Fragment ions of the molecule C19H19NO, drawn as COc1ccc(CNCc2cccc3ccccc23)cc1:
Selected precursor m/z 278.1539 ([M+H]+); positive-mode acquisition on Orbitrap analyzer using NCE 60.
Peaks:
> 30 %: 121.0647 [C8H9O+]
5–30 %: 91.0541 [C7H7+] 95.0490 [C6H7O+] 141.0700 [C11H9+]
≤ 5 %: 77.0384 [C6H5+] 78.0463 [C6H6+]
